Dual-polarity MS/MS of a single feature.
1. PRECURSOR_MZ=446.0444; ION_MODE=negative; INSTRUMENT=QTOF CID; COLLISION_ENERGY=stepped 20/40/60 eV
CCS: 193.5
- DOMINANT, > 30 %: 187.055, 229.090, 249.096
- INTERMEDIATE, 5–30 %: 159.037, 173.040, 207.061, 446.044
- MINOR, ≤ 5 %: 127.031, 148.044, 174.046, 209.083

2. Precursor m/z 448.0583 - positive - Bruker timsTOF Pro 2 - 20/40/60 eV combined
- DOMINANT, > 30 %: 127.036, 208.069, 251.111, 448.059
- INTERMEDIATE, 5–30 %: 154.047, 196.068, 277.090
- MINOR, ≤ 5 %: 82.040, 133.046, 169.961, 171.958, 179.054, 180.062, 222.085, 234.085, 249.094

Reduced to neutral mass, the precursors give 447.0517 from 446.0444 as [M-H]-, 447.0510 from 448.0583 as [M+H]+.
1. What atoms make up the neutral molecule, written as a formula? C19H16BrF2N5O
2. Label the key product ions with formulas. from the [M-H]- precursor, 249.096 C12H11F2N4-; 229.090 C12H10FN4-; 174.046 C9H5FN3-; 159.037 C9H4FN2-
3. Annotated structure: O=C(Nc1ccc(Br)cc1)N1CCn2c(Cc3cccc(F)c3F)nnc2C1
